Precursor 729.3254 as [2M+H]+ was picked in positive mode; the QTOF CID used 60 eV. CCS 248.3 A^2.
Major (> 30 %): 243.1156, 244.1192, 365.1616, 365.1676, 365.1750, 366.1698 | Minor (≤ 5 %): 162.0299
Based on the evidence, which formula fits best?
C22H21FN2O2
Which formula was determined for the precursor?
C44H43F2N4O4+
Annotate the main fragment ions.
244.1192 C14H16N2O2+
Which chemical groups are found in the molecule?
amide, benzene ring, pyridine, aryl fluoride
Candidate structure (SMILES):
CC(c1ccccc1F)N(C(=O)c1cc2ccccc2c(=O)n1C)C1CC1
Can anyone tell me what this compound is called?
N-cyclopropyl-N-[1-(2-fluorophenyl)ethyl]-2-methyl-1-oxo-1,2-dihydroisoquinoline-3-carboxamide
